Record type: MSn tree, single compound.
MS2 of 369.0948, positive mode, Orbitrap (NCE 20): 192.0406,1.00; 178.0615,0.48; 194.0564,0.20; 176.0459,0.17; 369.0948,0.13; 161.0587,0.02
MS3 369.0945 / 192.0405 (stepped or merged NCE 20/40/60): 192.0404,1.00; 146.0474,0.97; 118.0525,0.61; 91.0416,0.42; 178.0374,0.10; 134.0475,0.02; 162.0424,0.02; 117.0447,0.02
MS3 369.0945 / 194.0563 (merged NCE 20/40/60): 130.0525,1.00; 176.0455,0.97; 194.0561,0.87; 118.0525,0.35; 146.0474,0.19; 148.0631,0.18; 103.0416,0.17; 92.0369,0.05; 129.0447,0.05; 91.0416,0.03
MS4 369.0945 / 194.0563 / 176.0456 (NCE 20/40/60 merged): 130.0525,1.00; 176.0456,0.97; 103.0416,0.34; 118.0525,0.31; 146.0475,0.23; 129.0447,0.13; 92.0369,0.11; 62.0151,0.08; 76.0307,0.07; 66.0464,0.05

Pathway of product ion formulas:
C16H13N6O5+, minus C8H7N3O2 gives C8H6N3O3+
C16H13N6O5+, minus C8H5N3O2 gives C8H8N3O3+, minus H2O gives C8H6N3O2+
{"adduct": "[M+H]+", "formula": "C16H12N6O5", "class": "Organoheterocyclic compounds / Benzimidazoles", "smiles": "O=[N+]([O-])c1ccc2nc(COCc3nc4ccc([N+](=O)[O-])cc4[nH]3)[nH]c2c1"}
